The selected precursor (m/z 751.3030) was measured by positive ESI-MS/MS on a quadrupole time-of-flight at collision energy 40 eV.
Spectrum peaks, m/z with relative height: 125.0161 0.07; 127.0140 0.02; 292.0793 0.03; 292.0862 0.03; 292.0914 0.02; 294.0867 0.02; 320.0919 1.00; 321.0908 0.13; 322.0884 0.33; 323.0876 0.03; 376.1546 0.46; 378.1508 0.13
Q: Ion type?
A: [2M+H]+
Q: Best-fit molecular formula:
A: C18H22ClN5O2
Q: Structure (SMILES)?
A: CC(C)(C)n1cc(C(=O)N2CCN(Cc3ccc(Cl)cc3)C(=O)C2)nn1
Q: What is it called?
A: 4-(1-tert-butyl-1H-1,2,3-triazole-4-carbonyl)-1-[(4-chlorophenyl)methyl]piperazin-2-one
